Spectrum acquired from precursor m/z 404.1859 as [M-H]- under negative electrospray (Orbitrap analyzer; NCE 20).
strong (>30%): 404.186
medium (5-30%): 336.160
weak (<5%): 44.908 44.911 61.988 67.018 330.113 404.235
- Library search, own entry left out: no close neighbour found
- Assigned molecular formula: C25H27NO4
- Major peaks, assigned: 336.160 C21H22NO3-
- Annotation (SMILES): CCCCOC(=O)C1=C(C)NC2=C(C(=O)CC(c3ccccc3)C2)C1c1ccco1
